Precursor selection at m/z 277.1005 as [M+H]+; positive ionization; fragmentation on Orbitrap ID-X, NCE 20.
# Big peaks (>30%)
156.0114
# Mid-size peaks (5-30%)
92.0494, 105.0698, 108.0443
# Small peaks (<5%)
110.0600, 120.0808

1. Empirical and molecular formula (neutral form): C14H16N2O2S
2. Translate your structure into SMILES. c1ccc(CCNS(=O)(=O)c2ccc(N)cc2)cc1
